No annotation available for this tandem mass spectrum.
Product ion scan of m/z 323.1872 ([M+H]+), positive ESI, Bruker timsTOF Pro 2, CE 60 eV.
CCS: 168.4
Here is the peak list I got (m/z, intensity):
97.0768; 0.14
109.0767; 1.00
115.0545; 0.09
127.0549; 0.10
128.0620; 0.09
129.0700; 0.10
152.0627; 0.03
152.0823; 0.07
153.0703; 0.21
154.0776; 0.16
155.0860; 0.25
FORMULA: C19H22N4O
GROUPS: urea, benzene ring, pyrazole
SMILES: Cc1c(CNC(=O)NC(C)c2ccc3ccccc3c2)cnn1C
